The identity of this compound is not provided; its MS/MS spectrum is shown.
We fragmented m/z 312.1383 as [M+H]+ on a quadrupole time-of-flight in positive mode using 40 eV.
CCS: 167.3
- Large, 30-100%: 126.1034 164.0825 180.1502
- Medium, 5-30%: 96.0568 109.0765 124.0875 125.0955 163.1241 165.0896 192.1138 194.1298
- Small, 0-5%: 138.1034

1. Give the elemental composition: C14H21N3O3S
2. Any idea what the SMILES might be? C=CCCS(=O)(=O)N1CCCC(c2noc(C3CC3)n2)C1
